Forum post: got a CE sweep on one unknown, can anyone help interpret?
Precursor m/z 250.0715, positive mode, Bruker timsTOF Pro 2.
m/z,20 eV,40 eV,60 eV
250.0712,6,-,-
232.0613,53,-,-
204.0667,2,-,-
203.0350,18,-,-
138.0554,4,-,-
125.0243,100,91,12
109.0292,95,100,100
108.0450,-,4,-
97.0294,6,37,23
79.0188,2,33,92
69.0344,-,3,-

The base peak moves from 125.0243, C6H5O3+, at the lowest energy to 109.0292, C6H5O2+, at the highest.
Question: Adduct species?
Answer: [M+H]+
Question: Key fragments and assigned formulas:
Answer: 232.0613 C12H10NO4+; 203.0350 C11H7O4+; 125.0243 C6H5O3+; 109.0292 C6H5O2+; 97.0294 C5H5O2+; 79.0188 C5H3O+
Question: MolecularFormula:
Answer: C12H11NO5
Question: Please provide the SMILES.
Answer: Cc1occc1C(=O)NCc1ccc(C(=O)O)o1
Question: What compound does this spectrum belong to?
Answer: 5-{[(2-methylfuran-3-yl)formamido]methyl}furan-2-carboxylic acid
